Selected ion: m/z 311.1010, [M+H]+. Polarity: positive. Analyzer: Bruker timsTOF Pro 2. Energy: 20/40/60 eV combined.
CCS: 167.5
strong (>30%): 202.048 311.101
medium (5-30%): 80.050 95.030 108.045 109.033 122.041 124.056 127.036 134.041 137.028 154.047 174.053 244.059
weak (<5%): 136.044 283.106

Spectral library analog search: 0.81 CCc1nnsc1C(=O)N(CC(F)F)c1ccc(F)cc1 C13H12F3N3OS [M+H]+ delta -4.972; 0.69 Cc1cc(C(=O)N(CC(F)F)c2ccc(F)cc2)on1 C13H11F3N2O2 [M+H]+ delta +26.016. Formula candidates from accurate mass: C11H15N6O3P (-1.9 ppm), C15H13F3N2O2 (+2.6 ppm), C7H17F3N4O4S (+4.7 ppm), C13H18N4OS2 (+4.9 ppm), C10H14N8O2S (-7.5 ppm); 59 CHNOPSFCl formulas within 10 ppm. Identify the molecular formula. C15H13F3N2O2. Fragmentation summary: 283.106 C14H14F3N2O+, 202.048 C9H7F3NO+, 174.053 C8H7F3N+, 122.041 C7H5FN+, 109.033 C6H4FN+, 108.045 C6H6NO+, 95.030 C6H4F+. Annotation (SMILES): O=C(c1cc(C2CC2)no1)N(CC(F)F)c1ccc(F)cc1.
